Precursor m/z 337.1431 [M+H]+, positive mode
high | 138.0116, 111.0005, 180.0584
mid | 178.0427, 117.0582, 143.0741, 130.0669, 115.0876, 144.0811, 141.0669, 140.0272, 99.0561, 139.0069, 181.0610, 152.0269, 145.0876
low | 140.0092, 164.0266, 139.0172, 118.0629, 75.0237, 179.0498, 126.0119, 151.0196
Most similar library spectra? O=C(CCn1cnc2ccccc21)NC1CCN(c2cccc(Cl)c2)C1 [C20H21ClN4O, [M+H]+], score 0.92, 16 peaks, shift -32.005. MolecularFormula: C16H21ClN4O2. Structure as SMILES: CC(=O)NC1CN(C(=O)NC2CCN(c3ccc(Cl)cc3)C2)C1. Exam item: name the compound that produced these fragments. N-[1-(4-chlorophenyl)pyrrolidin-3-yl]-3-acetamidoazetidine-1-carboxamide. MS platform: Bruker timsTOF Pro 2. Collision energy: 60 eV. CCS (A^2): 179.2.
